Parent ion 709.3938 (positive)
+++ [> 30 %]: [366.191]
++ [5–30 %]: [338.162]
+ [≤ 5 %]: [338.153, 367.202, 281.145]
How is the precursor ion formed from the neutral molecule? [2M+Na]+
State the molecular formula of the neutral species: C18H25N5O2
Formula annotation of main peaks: 366.191 C18H25N5NaO2+
Structural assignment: CCc1nn(C)cc1C(=O)N1CCC2CCC21c1nnc(C(C)C)o1
Instrument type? Bruker timsTOF Pro 2
Which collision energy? 60 eV
CCS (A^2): 268.5
